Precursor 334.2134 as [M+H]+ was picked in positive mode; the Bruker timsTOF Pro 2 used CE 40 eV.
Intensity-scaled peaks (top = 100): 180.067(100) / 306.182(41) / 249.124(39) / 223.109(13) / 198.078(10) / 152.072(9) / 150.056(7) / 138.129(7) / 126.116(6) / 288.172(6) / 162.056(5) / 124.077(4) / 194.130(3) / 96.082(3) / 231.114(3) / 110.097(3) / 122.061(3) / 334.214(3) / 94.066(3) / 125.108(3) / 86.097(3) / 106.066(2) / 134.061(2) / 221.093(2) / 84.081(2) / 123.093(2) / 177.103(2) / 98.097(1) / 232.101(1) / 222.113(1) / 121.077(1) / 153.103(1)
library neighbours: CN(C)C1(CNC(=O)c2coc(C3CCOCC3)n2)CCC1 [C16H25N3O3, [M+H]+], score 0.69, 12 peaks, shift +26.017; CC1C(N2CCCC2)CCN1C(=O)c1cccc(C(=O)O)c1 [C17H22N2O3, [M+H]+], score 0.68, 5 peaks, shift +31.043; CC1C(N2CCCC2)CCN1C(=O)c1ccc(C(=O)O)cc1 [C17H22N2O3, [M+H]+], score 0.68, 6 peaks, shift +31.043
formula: C18H27N3O3
smiles: O=C(c1coc(C2CCOCC2)n1)N1CCC(N2CCCCC2)C1
